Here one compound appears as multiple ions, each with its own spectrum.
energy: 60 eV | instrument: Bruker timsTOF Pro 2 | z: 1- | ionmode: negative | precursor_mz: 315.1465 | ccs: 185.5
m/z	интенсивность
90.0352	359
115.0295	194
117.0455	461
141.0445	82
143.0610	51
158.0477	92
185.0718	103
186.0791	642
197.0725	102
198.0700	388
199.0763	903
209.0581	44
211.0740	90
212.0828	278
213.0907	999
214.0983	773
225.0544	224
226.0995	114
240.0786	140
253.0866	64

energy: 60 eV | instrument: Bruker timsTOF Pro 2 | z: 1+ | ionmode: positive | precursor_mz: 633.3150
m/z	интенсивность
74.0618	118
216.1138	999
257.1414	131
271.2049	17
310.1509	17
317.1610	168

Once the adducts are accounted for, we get 316.1538 from 315.1465 as [M-H]-; 316.1539 from 633.3150 as [2M+H]+.
Which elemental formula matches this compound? C16H20N4O3. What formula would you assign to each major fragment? from the [M-H]- precursor, 214.0983 C12H12N3O-, 212.0828 C12H10N3O-, 186.0791 C11H10N2O-, 117.0455 C7H5N2-, 90.0352 C6H4N-. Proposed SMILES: c1(-c2nc(CC)cc(=O)[nH]2)cccc(NC(=O)C(N)COC)c1.
